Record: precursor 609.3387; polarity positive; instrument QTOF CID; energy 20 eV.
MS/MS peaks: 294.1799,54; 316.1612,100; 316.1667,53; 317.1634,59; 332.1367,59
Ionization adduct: [2M+Na]+
Neutral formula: C15H23N3O3
Count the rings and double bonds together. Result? 6
